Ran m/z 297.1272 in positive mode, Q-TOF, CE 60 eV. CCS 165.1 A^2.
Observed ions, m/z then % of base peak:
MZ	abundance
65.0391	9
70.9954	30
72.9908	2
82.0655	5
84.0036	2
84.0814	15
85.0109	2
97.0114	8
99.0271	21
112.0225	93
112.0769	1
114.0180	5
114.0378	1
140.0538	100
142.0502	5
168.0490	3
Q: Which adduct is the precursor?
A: [M+H]+
Q: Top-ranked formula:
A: C14H20N2O3S
Q: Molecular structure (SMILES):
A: Cc1nc(CCCC(=O)N2CCCC(C(=O)O)C2)cs1
Q: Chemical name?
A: 1-[4-(2-methyl-1,3-thiazol-4-yl)butanoyl]piperidine-3-carboxylic acid
